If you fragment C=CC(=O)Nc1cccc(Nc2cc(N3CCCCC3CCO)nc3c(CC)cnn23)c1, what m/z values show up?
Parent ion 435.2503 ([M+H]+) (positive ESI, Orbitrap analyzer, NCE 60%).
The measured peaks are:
strong (>30%): 55.018 [C3H3O+] 67.054 [C5H7+] 95.085 [C7H11+] 212.082 [C12H10N3O+] 214.098 [C12H12N3O+] 252.125 [C14H14N5+] 306.135 [C17H16N5O+]
medium (5-30%): 55.054 [C4H7+] 84.081 [C5H10N+] 93.045 134.071 187.087 279.125 307.131 [C16H15N6O+] 308.151 [C17H18N5O+] 335.162 [C18H19N6O+]
